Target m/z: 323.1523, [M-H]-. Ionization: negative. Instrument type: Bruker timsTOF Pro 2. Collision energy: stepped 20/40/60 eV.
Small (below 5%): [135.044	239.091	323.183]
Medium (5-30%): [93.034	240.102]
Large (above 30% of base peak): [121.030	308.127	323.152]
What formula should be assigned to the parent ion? C18H19N4O2-. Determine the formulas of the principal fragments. 308.127 C17H16N4O2-; 240.102 C15H14NO2-; 121.030 C7H5O2-; 93.034 C6H5O-. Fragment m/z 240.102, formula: C15H14NO2-. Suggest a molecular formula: C18H20N4O2. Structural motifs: phenol; methoxy; secondary amine; benzene ring. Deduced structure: c1ccc(C(Cn2cncn2)NCc2ccc(OC)c(O)c2)cc1.
